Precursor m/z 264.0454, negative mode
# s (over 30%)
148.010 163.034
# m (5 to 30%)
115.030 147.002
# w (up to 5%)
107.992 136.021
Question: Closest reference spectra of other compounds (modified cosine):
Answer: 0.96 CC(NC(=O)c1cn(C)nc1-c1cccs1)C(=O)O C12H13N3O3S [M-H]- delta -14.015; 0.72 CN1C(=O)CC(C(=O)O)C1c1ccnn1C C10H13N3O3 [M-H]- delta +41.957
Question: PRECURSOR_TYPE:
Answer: [M-H]-
Question: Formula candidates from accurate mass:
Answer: C6H14F3N3OS2 (-1.4 ppm), C11H11N3O3S (+2.1 ppm), C5H14Cl2FN5O2 (+6.9 ppm); 33 CHNOPSFCl formulas within 10 ppm
Question: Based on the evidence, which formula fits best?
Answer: C11H11N3O3S
Question: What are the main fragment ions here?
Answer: 163.034 C8H7N2S-; 148.010 C7H4N2S-; 147.002 C7H3N2S-
Question: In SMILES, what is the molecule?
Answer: Cn1cc(C(=O)NCC(=O)O)c(-c2cccs2)n1
Question: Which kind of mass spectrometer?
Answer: Bruker timsTOF Pro 2
Question: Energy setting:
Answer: 40 eV
Question: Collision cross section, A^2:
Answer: 169.3
